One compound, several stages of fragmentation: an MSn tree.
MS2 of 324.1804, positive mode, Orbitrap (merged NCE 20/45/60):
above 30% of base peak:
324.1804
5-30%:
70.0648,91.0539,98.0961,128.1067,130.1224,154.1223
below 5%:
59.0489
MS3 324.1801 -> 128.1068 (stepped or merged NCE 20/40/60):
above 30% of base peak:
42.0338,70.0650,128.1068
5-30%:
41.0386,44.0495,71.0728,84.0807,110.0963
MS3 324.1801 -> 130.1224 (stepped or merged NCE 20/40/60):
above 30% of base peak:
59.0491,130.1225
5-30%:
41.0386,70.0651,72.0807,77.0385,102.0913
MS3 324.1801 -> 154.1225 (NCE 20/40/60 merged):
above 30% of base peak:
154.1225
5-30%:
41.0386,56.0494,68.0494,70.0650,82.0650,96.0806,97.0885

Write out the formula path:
C17H26NO5+ -(C10H12O4)-> C7H14NO+
C17H26NO5+ -(C10H10O4)-> C7H16NO+
C17H26NO5+ -(C8H10O4)-> C9H16NO+
Q: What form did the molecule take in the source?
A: [M+H]+
Q: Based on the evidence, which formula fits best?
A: C17H25NO5
Q: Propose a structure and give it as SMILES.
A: COC(=O)c1ccc(OCC(O)CN2CC(C)OC(C)C2)cc1
